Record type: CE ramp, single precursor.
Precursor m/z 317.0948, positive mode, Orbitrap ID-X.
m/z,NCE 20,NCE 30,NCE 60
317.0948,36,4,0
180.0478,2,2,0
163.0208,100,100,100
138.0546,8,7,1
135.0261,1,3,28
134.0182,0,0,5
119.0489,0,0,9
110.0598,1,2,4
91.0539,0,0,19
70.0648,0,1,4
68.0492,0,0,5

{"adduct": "[M+H]+", "fragments": "163.0208 C9H7OS+; 135.0261 C8H7S+", "formula": "C16H16N2O3S", "smiles": "o1nc(C)c(CC(=O)NCc2cc(-c3ccco3)cs2)c1C"}
